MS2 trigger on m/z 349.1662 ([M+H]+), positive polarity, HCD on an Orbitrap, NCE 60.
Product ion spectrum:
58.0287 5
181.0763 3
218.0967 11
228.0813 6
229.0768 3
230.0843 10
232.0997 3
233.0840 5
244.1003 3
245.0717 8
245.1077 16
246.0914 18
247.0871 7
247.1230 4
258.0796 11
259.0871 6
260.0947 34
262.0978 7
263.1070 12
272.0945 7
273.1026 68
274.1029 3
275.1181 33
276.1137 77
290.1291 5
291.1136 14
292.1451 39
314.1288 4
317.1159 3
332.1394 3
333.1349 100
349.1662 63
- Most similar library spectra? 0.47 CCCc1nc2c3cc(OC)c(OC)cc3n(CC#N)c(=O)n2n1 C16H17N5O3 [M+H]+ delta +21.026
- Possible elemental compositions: C20H20N4O2 (+0.9 ppm), C17H21FN4O3 (-2.4 ppm), C19H24O6 (+4.7 ppm), C10H27ClFN6O2P (-4.7 ppm); 32 CHNOPSFCl formulas within 5 ppm
- What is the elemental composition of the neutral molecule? C20H20N4O2
- Which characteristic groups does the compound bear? amide, phenol, benzene ring, pyridine
- Compound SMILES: CCc1c(-c2ccc(C(=O)NC)nc2)cnc(N)c1-c1ccc(O)cc1
